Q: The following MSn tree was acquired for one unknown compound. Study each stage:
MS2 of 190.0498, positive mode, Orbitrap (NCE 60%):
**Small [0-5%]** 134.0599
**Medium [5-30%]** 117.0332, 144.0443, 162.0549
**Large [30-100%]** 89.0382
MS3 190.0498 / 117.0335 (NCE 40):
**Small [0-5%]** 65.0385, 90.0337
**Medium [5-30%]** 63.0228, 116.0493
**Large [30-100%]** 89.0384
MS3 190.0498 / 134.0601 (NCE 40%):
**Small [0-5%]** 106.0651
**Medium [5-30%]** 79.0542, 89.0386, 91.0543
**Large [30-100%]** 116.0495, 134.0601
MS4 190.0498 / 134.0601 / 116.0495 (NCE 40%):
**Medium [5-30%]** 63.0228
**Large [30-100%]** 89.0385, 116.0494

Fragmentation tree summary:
C10H8NO3+, minus C2O2 gives C8H8NO+, minus H2O gives C8H6N+
Adduct: [M+H]+
Which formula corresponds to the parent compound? C10H7NO3
Which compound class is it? Isoquinolines and derivatives
Write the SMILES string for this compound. O=C(O)c1cc2ccccc2c(=O)[nH]1
